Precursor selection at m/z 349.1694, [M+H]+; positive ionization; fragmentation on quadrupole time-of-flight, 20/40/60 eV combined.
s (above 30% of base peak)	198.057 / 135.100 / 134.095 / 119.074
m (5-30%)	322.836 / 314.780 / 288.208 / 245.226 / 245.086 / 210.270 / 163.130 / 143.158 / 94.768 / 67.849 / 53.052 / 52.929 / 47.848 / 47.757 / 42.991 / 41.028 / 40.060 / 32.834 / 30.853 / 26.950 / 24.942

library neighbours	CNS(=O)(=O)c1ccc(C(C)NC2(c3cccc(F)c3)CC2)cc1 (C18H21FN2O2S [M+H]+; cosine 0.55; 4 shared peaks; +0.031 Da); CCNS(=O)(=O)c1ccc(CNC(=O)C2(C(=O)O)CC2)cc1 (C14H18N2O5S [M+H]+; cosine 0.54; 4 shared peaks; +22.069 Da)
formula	C17H24N4O2S
fragments	198.057 C9H12NO2S+, 134.095 C9H12N+, 119.074 C8H9N+
rdbe	8
smiles	C1CC(n2ccnc2)CCN1S(=O)(=O)c1ccc(C)c(N(C)C)c1
